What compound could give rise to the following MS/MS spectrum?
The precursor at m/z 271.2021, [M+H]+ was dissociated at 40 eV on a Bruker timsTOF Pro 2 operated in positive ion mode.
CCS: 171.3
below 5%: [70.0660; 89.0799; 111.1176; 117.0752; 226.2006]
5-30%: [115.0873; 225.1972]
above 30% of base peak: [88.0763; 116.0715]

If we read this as [M+H]+, the neutral should be 271.2021 - 1.0073 = 270.1948 Da.
Tolerance 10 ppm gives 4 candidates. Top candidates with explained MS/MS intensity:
C14H26N2O3 +1.8 ppm, 97%
C12H23FN6 -7.4 ppm, 14%
C7H23FN8O2 +7.5 ppm, 44%
C14H26F4 -8.3 ppm, 0%
Result: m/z 111.1176 explained (C8H15+, C14H26N2O3); not explained (C7H23FN8O2).
The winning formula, C14H26N2O3, shows a +1.8 ppm deviation and RDBE 3.
Interpretation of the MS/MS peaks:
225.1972 C13H25N2O+, loss of formic acid (or H2O + CO) (CH2O2)
116.0715 C5H10NO2+, loss of C9H17NO
115.0873 C5H11N2O+, loss of C9H16O2
88.0763 C4H10NO+, loss of C10H17NO2
70.0660 C4H8N+, loss of C10H19NO3
Which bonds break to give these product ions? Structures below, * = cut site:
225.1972 *C(C)N(C)CC(=O)NC1CCCC(C)C1C
116.0715 *CN(C)C(C)C(=O)O
115.0873 *NC(=O)CN(C)C(*)C
88.0763 *C(=O)C(C)N(*)C
Pretty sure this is 2-({[(2,3-dimethylcyclohexyl)carbamoyl]methyl}(methyl)amino)propanoic acid, C14H26N2O3, SMILES CC1CCCC(NC(=O)CN(C)C(C)C(=O)O)C1C.
